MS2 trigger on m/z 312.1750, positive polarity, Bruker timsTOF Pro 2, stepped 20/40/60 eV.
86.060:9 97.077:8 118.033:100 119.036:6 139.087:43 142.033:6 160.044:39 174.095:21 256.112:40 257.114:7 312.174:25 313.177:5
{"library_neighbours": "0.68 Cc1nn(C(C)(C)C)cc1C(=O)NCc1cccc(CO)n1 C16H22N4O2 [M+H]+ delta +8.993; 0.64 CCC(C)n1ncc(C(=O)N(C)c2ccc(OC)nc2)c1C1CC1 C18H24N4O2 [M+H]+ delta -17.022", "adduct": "[M+H]+", "candidate_formulas": "C14H30ClNO2S (-2.7 ppm), C15H25N3O2S (+3.1 ppm), C12H24ClF2N5 (-3.6 ppm), C10H26ClN7S (+5.9 ppm), C12H29N3O2S2 (-7.7 ppm); 25 CHNOPSFCl formulas within 10 ppm", "formula": "C15H25N3O2S", "fragments": "256.112 C11H18N3O2S+, 139.087 C7H11N2O+, 118.033 C4H8NOS+", "neutral_losses": "C4H8 (butene) to 256.112", "name": "2-(tert-butylsulfanyl)-1-[3-(3,5-dimethyl-1H-pyrazol-4-yl)morpholin-4-yl]ethan-1-one", "smiles": "Cc1n[nH]c(C)c1C1COCCN1C(=O)CSC(C)(C)C"}
